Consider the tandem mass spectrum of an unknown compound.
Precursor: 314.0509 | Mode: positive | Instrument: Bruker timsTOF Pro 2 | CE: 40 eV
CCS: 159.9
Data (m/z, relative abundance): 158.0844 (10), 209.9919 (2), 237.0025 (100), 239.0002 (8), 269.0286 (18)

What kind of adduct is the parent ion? [M+H]+
Which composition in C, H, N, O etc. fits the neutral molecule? C12H16BrN3O2
What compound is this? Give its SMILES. COC1CC(C(N)=O)N(c2cc(C)c(Br)cn2)C1
